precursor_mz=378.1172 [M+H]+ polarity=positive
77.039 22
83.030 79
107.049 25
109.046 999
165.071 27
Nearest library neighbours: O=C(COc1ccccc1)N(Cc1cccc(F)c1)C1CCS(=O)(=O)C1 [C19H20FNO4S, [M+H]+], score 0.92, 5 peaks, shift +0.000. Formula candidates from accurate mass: C13H19F4NO7 (+0.4 ppm), C19H20FNO4S (+0.6 ppm), C22H19NO3S (+3.6 ppm), C12H21F2NO10 (-9.1 ppm), C19H21Cl2N3O (+10.0 ppm); 119 CHNOPSFCl formulas within 10 ppm. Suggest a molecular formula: C19H20FNO4S. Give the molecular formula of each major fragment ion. 109.046 C7H6F+. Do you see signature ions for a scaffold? 109.046 = fluorobenzyl. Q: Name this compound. N-(1,1-dioxo-1lambda6-thiolan-3-yl)-N-[(2-fluorophenyl)methyl]-2-phenoxyacetamide. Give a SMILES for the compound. O=C(COc1ccccc1)N(Cc1ccccc1F)C1CCS(=O)(=O)C1. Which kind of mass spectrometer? Bruker timsTOF Pro 2. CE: 60 eV. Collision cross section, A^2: 184.6.
